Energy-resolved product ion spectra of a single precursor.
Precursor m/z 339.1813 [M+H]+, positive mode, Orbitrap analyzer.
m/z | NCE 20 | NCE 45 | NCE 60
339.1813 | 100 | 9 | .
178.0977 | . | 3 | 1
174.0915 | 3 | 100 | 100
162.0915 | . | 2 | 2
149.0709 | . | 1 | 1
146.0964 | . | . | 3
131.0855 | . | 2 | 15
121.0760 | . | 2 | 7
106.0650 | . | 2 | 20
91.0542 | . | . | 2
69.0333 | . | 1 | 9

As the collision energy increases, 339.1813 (C19H23N4O2+) gives way to 174.0915 (C11H12NO+) as the dominant ion.
fragments: 174.0915 C11H12NO+, 131.0855 C10H11+, 106.0650 C7H8N+
formula: C19H22N4O2
smiles: O=C(NCc1ccc(N2CCCC2=O)cc1)C1CCn2cncc2C1
